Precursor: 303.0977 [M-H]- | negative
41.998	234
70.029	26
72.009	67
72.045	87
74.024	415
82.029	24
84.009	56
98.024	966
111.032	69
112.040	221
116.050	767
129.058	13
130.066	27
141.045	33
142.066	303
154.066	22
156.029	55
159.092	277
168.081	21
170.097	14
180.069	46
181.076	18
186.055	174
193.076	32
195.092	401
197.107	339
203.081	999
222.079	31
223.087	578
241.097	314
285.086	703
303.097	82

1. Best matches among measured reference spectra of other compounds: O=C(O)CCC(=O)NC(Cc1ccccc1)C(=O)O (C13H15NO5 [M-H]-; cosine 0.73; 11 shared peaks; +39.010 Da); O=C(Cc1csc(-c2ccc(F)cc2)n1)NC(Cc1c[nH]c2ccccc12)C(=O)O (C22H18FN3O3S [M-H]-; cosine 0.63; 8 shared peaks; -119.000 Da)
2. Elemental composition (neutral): C15H16N2O5
3. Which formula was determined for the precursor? C15H15N2O5-
4. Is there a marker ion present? 74.024 = glycinate; 41.998 = cyanate
5. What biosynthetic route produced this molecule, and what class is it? Amino acids and Peptides; Small peptides; Dipeptides
6. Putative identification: N-(3-carboxypropanoyl)tryptophan
7. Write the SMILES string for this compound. O=C(O)CCC(=O)NC(Cc1c[nH]c2ccccc12)C(=O)O
8. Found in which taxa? Glycine max
9. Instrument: Orbitrap ID-X, MSn scans merged into one pseudo-MS2
10. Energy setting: stepped or merged NCE 15/20/40/60
